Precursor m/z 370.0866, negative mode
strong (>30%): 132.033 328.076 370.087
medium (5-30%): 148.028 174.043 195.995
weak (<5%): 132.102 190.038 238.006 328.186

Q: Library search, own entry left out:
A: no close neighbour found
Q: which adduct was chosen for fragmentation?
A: [M-H]-
Q: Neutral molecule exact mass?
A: 371.0940
Q: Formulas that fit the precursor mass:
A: C18H17N3O4S (-0.3 ppm), C22H9N7 (+5.2 ppm), C15H16ClF2N5O2 (-5.9 ppm), C18H18ClN5S (-8.8 ppm); 123 CHNOPSFCl formulas within 10 ppm
Q: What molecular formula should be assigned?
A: C18H17N3O4S
Q: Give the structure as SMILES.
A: O=C1CC(=O)Nc2cc(S(=O)(=O)N3CCCc4ccccc43)ccc2N1
Q: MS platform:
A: Bruker timsTOF Pro 2
Q: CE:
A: stepped 20/40/60 eV
Q: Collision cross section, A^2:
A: 184.0
